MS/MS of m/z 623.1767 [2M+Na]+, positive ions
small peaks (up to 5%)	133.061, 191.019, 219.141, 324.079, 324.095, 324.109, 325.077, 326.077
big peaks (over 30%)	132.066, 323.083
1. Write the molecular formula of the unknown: C16H16N2O2S
2. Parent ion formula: C32H32N4NaO4S2+
3. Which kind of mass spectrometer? Bruker timsTOF Pro 2
4. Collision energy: 60 eV
5. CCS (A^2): 246.7
